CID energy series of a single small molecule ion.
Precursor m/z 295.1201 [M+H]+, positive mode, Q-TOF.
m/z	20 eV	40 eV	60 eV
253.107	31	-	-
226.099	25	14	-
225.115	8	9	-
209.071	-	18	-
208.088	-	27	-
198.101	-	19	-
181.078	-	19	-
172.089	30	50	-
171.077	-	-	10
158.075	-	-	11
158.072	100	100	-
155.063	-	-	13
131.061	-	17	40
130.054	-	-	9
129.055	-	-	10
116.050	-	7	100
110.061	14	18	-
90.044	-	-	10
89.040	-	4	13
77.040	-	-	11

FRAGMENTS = 172.089 C10H10N3+, 116.050 C8H6N+, 110.061 C6H8NO+, 77.040 C6H5+
FORMULA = C16H14N4O2
SMILES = Cc1noc(C)c1Cc1nc(-c2ccc3[nH]ccc3c2)no1
